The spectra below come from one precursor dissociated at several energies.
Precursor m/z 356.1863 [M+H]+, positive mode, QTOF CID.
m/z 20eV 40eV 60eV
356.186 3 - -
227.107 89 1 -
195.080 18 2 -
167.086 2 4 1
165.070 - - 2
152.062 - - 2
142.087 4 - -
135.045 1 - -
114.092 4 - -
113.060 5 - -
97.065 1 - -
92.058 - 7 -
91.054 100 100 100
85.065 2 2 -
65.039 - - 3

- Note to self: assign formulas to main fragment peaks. 227.107 C15H15O2+; 195.080 C14H11O+; 91.054 C7H7+
- What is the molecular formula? C21H25NO4
- Identify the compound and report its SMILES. COc1cc(CNC(=O)C2CCOCC2)ccc1OCc1ccccc1
